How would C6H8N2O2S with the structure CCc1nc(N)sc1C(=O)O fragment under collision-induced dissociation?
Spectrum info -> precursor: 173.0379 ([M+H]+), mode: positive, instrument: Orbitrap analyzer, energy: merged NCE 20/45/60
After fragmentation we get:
[43.0289, 5 | 44.9792, 6 | 70.9947, 2 | 72.0025, 5 | 85.0104, 8 | 87.0134, 18 | 87.0260, 4 | 102.0370, 4 | 114.0244, 17 <C4H6N2S+> | 129.0479, 10 <C5H9N2S+> | 158.0144, 5 <C5H6N2O2S+> | 173.0380, 100 <C6H9N2O2S+>]
